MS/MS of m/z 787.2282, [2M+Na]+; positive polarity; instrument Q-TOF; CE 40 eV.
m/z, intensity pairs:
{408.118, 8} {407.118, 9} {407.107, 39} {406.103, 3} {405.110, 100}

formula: C20H19ClN4O2
precursor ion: C40H38Cl2N8NaO4+
rdbe: 13
